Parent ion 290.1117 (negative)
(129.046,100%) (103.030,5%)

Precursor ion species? [M-H]-. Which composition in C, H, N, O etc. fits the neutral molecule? C15H15F2N3O. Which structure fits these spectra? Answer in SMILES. O=C(NC1CCC(F)(F)CC1)c1cnc2cnccc2c1. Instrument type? Bruker timsTOF Pro 2. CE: 60 eV. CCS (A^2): 167.0.
